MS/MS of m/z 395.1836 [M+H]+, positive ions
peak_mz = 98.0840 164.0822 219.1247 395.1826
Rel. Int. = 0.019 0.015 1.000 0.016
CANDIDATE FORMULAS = C14H27ClF4N4O2 (+1.2 ppm), C20H22N6O3 (+2.5 ppm), C14H23N10O2P (+5.1 ppm), C10H23ClF4N10 (+8.0 ppm); 105 CHNOPSFCl formulas within 10 ppm
FORMULA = C20H22N6O3
FRAGMENTS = 219.1247 C11H15N4O+
SMILES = COc1ccc(-c2noc(CN3CCN(C(=O)c4cnc(C)cn4)CC3)n2)cc1
NAME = 2-(4-{[3-(4-methoxyphenyl)-1,2,4-oxadiazol-5-yl]methyl}piperazine-1-carbonyl)-5-methylpyrazine
INSTRUMENT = Bruker timsTOF Pro 2
COLLISION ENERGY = 20 eV
CCS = 203.8
